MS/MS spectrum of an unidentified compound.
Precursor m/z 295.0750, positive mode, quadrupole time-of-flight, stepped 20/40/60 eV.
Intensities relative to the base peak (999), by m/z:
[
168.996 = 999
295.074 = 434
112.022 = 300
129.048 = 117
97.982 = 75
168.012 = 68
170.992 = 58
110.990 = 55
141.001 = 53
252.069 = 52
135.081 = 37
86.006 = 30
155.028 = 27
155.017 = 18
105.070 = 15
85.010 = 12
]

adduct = [M+H-CH3OH]+
neutral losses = CHNO (isocyanic acid) to 252.069
formula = C14H18N2O5S
rdbe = 7
groups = ester; amide; methoxy; carbamate; piperidine; thiophene
smiles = C1CC(NC(=O)c2ccc(C(=O)OC)s2)CN(C(=O)OC)C1
